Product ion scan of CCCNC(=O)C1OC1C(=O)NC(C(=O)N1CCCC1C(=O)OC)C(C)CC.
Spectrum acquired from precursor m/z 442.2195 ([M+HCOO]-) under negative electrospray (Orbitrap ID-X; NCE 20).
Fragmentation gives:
+++ [> 30 %]:
44.9977 [CHO2-] / 154.0503 [C7H8NO3-] / 249.1233 [C13H17N2O3-] / 364.1859
++ [5–30 %]:
114.0554 [C5H8NO2-] / 207.1125 / 209.1284 / 251.1394 [C13H19N2O3-] / 279.1327 / 346.1768 [C18H24N3O4-]
